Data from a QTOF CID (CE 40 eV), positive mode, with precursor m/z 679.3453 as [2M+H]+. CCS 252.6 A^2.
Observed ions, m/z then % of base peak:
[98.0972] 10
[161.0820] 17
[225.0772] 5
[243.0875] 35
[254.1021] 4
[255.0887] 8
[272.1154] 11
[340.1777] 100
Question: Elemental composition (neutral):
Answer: C18H21N5O2
Question: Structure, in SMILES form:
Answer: O=C(Nc1ccccc1-c1nnc[nH]1)C1CC(=O)N(C2CCCC2)C1
